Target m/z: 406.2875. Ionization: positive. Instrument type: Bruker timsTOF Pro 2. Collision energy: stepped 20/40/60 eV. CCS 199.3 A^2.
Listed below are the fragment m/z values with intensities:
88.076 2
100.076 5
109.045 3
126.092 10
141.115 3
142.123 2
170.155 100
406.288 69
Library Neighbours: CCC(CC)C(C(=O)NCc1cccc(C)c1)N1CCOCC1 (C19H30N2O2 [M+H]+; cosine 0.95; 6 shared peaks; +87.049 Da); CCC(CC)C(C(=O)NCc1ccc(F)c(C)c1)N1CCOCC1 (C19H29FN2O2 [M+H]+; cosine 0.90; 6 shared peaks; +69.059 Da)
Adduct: [M+H]+
Neutral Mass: 405.2792
Formula: C23H36FN3O2
Smiles: CCC(CC)C(C(=O)NC1CCN(Cc2ccc(F)cc2)CC1)N1CCOCC1
